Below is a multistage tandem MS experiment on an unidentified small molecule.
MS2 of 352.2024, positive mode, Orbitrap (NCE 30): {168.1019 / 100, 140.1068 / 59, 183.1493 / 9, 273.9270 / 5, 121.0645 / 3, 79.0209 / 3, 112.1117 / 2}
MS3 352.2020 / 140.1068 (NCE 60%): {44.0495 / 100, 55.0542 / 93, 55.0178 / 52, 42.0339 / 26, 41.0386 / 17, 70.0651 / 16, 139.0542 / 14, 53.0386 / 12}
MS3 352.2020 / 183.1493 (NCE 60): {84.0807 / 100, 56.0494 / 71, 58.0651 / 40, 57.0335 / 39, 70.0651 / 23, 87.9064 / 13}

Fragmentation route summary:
C21H26N3O2+, minus C13H12N2O gives C8H14NO+
Q: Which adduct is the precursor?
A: [M+H]+
Q: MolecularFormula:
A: C21H25N3O2
Q: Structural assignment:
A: O=C(CN1CCCCCCC1=O)NC(c1ccccc1)c1ccccn1
